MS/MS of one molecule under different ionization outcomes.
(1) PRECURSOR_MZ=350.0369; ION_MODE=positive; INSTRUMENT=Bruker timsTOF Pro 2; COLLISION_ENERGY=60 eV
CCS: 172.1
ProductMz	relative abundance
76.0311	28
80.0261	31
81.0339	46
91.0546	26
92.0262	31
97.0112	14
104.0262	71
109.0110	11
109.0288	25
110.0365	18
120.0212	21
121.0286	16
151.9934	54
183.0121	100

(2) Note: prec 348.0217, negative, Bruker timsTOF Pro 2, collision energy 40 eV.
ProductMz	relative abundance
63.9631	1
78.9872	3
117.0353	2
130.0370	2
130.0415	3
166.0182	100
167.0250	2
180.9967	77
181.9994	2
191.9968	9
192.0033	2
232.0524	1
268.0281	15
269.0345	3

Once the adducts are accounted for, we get 349.0296 from 350.0369 as [M+H]+, 349.0290 from 348.0217 as [M-H]-.
{"formula": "C15H12ClN3O3S", "fragments": "from the [M-H]- precursor, 268.0281 C14H7ClN3O-; 191.9968 C8H3ClN3O-; 180.9967 C8H5O3S-; 166.0182 C7H5ClN3-", "smiles": "CS(=O)(=O)c1ccccc1C(=O)Nc1nc2ccc(Cl)cc2[nH]1"}
